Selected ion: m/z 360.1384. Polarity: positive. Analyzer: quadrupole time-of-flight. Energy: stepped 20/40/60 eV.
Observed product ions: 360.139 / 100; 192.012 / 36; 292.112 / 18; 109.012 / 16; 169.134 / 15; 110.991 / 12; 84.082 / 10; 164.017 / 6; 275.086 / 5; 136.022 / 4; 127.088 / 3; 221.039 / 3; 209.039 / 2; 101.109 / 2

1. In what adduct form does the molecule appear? [M+H]+
2. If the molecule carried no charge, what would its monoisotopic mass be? 359.1304
3. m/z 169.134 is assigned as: C9H17N2O+
4. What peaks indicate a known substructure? 84.082 = tetrahydropyridinium (piperidine type)
5. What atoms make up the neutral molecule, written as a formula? C18H21N3O3S
6. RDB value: 10
7. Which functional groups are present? amide, piperidine, thiophene
8. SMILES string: O=C(NC1CCN(C(=O)Cc2coc(-c3cccs3)n2)CC1)C1CC1
